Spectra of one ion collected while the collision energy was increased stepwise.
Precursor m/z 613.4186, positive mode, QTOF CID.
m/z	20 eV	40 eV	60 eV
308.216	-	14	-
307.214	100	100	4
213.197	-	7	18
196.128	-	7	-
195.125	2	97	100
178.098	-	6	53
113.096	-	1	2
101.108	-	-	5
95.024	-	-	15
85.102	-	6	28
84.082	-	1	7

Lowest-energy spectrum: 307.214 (C16H27N4O2+) on top. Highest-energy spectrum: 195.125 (C9H15N4O+) on top.
Which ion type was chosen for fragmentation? [2M+H]+. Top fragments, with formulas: 307.214 C16H27N4O2+, 213.197 C12H25N2O+, 195.125 C9H15N4O+, 178.098 C9H12N3O+, 95.024 C4H3N2O+, 85.102 C6H13+. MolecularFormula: C16H26N4O2. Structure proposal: CC(C(=O)NC1CCN(C(=O)c2cn[nH]c2)CC1)C(C)(C)C.
